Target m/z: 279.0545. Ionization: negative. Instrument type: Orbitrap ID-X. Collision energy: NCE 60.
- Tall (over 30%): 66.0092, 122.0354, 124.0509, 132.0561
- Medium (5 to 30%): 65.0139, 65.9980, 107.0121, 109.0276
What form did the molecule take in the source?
[M-H]-
Which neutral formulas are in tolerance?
C6H12F4N4O2S (+0.2 ppm), C9H14FN2O5P (-2.4 ppm), C11H12N4O3S (-4.4 ppm); 23 CHNOPSFCl formulas within 5 ppm
Suggest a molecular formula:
C11H12N4O3S
Determine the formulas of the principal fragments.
124.0509 C5H6N3O-, 122.0354 C5H4N3O-, 109.0276 C4H3N3O-
Assign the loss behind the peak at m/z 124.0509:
C6H5NO2S
Please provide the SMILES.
n1cnc(OC)cc1NS(=O)(=O)c1ccc(N)cc1
Exam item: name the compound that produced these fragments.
sulfamonomethoxine
